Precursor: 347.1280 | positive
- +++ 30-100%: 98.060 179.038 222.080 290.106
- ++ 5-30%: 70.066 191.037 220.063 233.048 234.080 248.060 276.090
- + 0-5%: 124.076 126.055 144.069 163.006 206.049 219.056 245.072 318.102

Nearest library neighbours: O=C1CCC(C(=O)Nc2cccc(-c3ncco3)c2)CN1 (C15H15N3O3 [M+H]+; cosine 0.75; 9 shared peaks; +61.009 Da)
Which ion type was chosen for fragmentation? [M+H]+
Neutral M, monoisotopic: 346.1197
Possible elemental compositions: C15H24ClN2O3P (-1.7 ppm), C17H19ClN4O2 (+3.1 ppm), C9H24Cl2N8S (-4.2 ppm), C10H13F3N10O (-5.4 ppm), C14H25ClF2O3S (+7.6 ppm); 88 CHNOPSFCl formulas within 10 ppm
Predicted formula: C17H19ClN4O2
Precursor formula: C17H20ClN4O2+
What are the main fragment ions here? 290.106 C15H17ClN3O+, 248.060 C12H11ClN3O+, 222.080 C11H13ClN3+, 220.063 C11H11ClN3+, 191.037 C10H8ClN2+, 179.038 C9H8ClN2+, 98.060 C5H8NO+, 70.066 C4H8N+
What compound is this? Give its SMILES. N#Cc1ccc(N2CCN(C(=O)C3CCC(=O)NC3)CC2)c(Cl)c1
State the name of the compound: 3-chloro-4-[4-(6-oxopiperidine-3-carbonyl)piperazin-1-yl]benzonitrile
MS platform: Bruker timsTOF Pro 2
Collision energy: 40 eV
CCS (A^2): 190.6
